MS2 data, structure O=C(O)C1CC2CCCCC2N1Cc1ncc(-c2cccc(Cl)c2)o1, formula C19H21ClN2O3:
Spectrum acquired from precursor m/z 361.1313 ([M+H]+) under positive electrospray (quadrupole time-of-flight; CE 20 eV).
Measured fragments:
+++ (>30%):
361.131 192.022 182.118
++ (5-30%):
315.127
+ (<5%):
137.016
CCS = 188.7
